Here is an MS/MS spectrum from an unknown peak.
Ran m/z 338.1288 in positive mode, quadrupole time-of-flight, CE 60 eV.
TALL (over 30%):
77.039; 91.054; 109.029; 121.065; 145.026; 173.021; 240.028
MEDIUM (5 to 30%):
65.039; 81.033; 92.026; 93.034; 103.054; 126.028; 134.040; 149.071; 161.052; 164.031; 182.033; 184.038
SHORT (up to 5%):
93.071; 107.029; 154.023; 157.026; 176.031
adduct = [M+H]+
neutral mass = 337.1209
fragments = 121.065 C8H9O+, 92.026 C4H2N3+, 91.054 C7H7+, 77.039 C6H5+, 65.039 C5H5+
formula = C14H19N5O3S
rdbe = 8
name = N-[1-(1-cyclopropyl-1H-1,2,3,4-tetrazol-5-yl)ethyl]-4-ethoxybenzene-1-sulfonamide
smiles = CCOc1ccc(S(=O)(=O)NC(C)c2nnnn2C2CC2)cc1
